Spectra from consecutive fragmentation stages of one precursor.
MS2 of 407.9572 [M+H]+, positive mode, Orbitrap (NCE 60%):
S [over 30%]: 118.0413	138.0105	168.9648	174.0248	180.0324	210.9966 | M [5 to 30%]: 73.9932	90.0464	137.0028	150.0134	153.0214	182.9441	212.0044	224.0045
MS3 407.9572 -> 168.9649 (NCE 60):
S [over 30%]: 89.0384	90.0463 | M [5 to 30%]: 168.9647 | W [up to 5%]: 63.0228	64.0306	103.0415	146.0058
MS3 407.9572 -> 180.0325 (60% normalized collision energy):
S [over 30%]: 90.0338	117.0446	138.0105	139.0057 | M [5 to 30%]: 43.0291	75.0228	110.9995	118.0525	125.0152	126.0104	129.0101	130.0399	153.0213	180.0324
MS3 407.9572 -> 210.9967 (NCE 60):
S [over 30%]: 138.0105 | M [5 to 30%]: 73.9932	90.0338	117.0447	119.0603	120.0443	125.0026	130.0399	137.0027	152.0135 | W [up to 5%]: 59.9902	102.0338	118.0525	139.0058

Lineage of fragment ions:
C16H12BrClN3OS+ -(C9H6ClN3OS)-> C7H6Br+
C16H12BrClN3OS+ -(C8H5BrOS)-> C8H7ClN3+
Which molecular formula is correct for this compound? C16H11BrClN3OS. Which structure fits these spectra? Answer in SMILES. c1cc(C(=O)CSc2n[nH]c(-c3ccccc3Cl)n2)ccc1Br.
